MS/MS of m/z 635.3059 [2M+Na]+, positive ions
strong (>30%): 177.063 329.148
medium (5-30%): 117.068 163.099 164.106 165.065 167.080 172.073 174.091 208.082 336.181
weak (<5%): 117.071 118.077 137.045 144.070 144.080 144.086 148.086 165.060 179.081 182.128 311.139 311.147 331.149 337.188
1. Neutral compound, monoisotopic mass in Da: 306.1580
2. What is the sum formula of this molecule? C16H22N2O4
3. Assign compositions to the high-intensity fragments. 329.148 C16H22N2NaO4+; 177.063 C7H10N2NaO2+; 164.106 C10H14NO+
4. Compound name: (2S,4S)-1-[2-(2,5-dimethylphenoxy)acetyl]-4-methoxypyrrolidine-2-carboxamide
5. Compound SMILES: COC1CC(C(N)=O)N(C(=O)COc2cc(C)ccc2C)C1
6. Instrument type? Bruker timsTOF Pro 2
7. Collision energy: 60 eV
8. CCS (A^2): 247.8
